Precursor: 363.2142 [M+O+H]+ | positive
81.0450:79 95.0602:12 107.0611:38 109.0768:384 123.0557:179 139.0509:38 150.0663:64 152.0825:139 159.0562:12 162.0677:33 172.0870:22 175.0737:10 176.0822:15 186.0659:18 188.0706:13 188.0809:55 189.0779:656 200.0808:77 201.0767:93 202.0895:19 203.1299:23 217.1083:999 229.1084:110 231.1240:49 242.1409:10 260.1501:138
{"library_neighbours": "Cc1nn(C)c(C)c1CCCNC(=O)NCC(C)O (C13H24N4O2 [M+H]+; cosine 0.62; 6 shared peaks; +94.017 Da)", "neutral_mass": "346.2117", "formula": "C17H26N6O2", "fragments": "260.1501 C13H18N5O+, 229.1084 C12H13N4O+, 217.1083 C11H13N4O+, 201.0767 C10H9N4O+, 189.0779 C9H9N4O+, 152.0825 C7H10N3O+, 123.0557 C6H7N2O+, 109.0768 C6H9N2+", "smiles": "C(c1ccnn1CC)N(C)C(=O)c1nn(C)cc1CN1CCC(O)C1", "instrument": "Bruker timsTOF Pro 2", "collision_energy": "40 eV", "ccs": "188.7"}
